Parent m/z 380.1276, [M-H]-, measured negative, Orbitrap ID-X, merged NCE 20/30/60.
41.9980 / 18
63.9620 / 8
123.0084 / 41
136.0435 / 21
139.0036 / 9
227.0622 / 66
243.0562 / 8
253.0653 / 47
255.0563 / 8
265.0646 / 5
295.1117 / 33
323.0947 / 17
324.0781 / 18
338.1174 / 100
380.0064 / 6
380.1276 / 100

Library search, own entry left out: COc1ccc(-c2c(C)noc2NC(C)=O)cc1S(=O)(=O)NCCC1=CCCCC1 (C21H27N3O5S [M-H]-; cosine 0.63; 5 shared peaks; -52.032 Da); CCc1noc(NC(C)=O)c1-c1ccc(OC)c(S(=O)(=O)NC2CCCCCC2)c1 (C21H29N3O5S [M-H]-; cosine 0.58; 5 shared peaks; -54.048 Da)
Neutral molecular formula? C17H23N3O5S
Any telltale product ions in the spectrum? 41.9980 = cyanate
Functional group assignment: amide, methoxy, sulfonamide, benzene ring
Best-matching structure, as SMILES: COc1ccc(-c2c(C)noc2NC(C)=O)cc1S(=O)(=O)NC(C)(C)C
Library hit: N-{4-[3-(TERT-BUTYLSULFAMOYL)-4-METHOXYPHENYL]-3-METHYL-1,2-OXAZOL-5-YL}ACETAMIDE
